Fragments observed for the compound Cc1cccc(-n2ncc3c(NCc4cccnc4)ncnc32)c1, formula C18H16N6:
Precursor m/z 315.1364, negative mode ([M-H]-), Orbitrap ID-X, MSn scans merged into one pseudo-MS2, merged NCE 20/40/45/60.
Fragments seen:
s (> 30 %): 195.067, 222.078, 315.136
m (5–30 %): 64.007, 65.014, 131.061, 155.061, 196.075, 209.083
w (≤ 5 %): 41.014, 90.010, 119.036, 168.057, 223.086
